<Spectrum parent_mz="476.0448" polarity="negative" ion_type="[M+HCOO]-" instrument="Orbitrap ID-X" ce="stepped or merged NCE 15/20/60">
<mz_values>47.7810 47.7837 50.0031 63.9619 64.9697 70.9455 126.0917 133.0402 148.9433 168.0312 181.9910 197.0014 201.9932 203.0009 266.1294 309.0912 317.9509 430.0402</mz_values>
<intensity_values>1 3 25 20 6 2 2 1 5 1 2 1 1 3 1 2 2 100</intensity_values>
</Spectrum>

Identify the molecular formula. C17H19Cl2N3O4S. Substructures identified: alcohol; sulfonamide; benzene ring; aryl chloride. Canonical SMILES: O=c1c(Cl)c(Cl)cnn1-c1ccc(S(=O)(=O)NC2CCC(CO)CC2)cc1.
